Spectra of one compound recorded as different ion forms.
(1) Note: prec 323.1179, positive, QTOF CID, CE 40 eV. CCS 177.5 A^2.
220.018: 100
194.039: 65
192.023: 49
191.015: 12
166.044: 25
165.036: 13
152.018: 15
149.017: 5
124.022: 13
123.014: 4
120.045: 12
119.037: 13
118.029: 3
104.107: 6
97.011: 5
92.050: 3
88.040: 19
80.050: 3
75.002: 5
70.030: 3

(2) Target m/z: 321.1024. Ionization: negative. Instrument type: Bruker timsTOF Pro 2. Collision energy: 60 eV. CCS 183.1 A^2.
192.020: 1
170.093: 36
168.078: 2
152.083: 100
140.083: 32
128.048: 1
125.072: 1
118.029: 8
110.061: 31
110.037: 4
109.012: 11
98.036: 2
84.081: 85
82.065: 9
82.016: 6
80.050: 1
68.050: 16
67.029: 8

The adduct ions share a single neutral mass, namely 322.1106 from 323.1179 as [M+H]+; 322.1097 from 321.1024 as [M-H]-.
- Best-fit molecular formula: C14H18N4O3S
- Major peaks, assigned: from the [M+H]+ precursor, 220.018 C9H6N3O2S+, 194.039 C8H8N3OS+, 192.023 C8H6N3OS+, 166.044 C7H8N3S+, 88.040 C3H6NO2+
- Structure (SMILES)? CC(C)N(CCO)C(=O)Nc1nnc(C=Cc2ccco2)s1
